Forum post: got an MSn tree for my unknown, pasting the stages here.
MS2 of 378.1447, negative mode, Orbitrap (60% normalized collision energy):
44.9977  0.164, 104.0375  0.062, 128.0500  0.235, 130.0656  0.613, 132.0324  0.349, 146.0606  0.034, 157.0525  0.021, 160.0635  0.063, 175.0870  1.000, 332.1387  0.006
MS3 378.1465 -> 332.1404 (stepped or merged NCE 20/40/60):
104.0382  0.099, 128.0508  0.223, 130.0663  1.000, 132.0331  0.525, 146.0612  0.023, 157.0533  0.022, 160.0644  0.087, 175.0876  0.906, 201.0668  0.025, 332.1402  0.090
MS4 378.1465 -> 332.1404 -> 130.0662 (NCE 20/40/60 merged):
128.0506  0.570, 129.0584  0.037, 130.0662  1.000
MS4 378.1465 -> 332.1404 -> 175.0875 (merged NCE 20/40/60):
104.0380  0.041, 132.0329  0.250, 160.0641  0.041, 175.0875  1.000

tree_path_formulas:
C21H20N3O4- -(CH2O2)-> C20H18N3O2- -(C11H10N2O2)-> C9H8N-
C21H20N3O4- -(CH2O2)-> C20H18N3O2- -(C10H7NO)-> C10H11N2O-
Adduct	[M+HCOO]-
Formula	C20H19N3O2
Smiles	CC(C)c1nc2cc(NC(=O)Cc3c[nH]c4ccccc34)ccc2o1
